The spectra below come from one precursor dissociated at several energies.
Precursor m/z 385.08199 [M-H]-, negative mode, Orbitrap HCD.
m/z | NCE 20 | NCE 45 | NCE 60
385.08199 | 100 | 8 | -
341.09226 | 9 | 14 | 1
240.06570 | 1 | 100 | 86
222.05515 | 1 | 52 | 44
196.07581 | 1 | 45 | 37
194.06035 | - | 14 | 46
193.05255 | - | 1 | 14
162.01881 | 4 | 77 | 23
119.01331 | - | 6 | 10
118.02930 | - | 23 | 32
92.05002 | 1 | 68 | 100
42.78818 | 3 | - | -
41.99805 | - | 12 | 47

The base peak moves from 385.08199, C22H13N2O5-, at the lowest energy to 92.05002, C6H6N-, at the highest.
Annotate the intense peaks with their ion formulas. 341.09226 C21H13N2O3-; 240.06570 C14H10NO3-; 222.05515 C14H8NO2-; 196.07581 C13H10NO-; 194.06035 C13H8NO-; 162.01881 C8H4NO3-; 118.02930 C7H4NO-; 92.05002 C6H6N-. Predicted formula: C22H14N2O5. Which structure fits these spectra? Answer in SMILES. O=C(O)c1cccc(NC(=O)c2ccc3c(c2)C(=O)N(c2ccccc2)C3=O)c1.
